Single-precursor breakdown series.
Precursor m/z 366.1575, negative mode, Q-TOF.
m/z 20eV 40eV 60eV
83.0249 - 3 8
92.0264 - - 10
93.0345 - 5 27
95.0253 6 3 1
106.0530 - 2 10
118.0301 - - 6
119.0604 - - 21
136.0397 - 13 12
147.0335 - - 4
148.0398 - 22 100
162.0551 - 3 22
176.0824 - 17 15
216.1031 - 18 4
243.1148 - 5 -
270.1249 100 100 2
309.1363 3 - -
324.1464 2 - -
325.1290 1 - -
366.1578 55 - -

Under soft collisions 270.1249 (C15H16N3O2-) leads; under hard collisions 148.0398 (C8H6NO2-) leads.
Which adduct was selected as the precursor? [M-H]-. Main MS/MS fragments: 270.1249 C15H16N3O2-; 216.1031 C13H14NO2-; 176.0824 C9H10N3O-; 162.0551 C9H8NO2-; 148.0398 C8H6NO2-; 136.0397 C7H6NO2-; 119.0604 C7H7N2-; 93.0345 C6H5O-. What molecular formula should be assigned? C19H21N5O3. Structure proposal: Cc1nc(COc2cccc(C(=O)N3CCCCC3c3cn[nH]c3)c2)no1.
